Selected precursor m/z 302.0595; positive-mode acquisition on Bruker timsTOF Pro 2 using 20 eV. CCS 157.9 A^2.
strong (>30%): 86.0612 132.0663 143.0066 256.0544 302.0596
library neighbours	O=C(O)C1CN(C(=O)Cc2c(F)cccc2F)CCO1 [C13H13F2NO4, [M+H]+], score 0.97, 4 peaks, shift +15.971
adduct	[M+H]+
neutral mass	301.0517
formula	C13H13ClFNO4
precursor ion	C13H14ClFNO4+
smiles	O=C(O)C1CN(C(=O)Cc2c(F)cccc2Cl)CCO1
